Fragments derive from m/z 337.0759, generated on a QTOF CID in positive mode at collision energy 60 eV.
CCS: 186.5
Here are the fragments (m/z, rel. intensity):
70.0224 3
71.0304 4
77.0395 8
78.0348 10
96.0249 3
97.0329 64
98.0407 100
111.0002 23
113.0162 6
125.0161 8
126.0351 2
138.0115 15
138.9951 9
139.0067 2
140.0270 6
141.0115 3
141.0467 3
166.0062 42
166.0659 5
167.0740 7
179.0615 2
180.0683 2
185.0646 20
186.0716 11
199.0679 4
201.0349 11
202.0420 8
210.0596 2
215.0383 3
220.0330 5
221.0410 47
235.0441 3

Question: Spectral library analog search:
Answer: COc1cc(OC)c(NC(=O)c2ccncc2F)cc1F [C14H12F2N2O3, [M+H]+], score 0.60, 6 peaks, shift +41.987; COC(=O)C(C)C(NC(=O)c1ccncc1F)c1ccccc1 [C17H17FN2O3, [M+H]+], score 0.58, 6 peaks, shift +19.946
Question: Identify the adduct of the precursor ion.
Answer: [M+H]+
Question: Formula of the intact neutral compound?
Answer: C16H14ClFN2O3
Question: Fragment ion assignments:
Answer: 235.0441 C12H9ClFN2+, 141.0467 C8H10Cl+, 98.0407 C5H5FN+, 97.0329 C5H4FN+, 96.0249 C5H3FN+
Question: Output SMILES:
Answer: c1(C(=O)NC(C(=O)OCC)c2ccc(Cl)cc2)ccncc1F
